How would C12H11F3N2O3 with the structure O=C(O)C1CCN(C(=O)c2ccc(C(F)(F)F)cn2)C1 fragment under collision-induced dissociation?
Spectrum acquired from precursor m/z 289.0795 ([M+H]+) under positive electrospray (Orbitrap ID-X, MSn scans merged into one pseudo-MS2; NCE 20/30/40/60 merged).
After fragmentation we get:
```
68.9945|7
75.0040|13
76.0181|2
104.0130|14
124.0192|4
126.0148|7
146.0211|16
164.0317|100
192.0265|77
271.0688|21
289.0795|22
```
